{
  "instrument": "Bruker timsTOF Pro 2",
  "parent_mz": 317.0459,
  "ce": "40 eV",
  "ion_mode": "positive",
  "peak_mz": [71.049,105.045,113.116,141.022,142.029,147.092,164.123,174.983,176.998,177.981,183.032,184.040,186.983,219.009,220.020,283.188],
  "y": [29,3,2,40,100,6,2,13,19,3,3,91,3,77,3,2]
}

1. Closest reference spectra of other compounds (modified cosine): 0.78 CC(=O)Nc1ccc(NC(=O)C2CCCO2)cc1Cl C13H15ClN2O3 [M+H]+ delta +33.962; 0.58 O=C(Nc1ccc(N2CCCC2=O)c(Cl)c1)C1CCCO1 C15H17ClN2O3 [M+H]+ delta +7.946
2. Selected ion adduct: [M+H]+
3. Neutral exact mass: 316.0381
4. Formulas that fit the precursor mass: C13H14Cl2N2O3 (+1.5 ppm), C8H7F2N8O2P (-3.6 ppm), C16H12O5S (-6.1 ppm); 88 CHNOPSFCl formulas within 10 ppm
5. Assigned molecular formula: C13H14Cl2N2O3
6. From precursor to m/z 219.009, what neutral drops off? C5H6O2
7. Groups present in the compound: amide, benzene ring, aryl chloride
8. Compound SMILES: CC(=O)Nc1cc(Cl)c(NC(=O)C2CCCO2)c(Cl)c1
